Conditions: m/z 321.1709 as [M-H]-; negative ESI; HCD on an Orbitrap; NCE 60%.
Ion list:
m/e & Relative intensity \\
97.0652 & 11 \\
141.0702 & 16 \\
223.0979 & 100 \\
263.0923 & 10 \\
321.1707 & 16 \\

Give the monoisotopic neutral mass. 322.1794
Q: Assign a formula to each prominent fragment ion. 263.0923 C15H11N4O-, 223.0979 C13H11N4-, 97.0652 C6H9O-
Neutral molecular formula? C19H22N4O
Count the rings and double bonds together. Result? 11
Propose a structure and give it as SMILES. Cc1c(-c2cccc(NC(=O)CC(C)(C)C)c2)nc2ncccn12
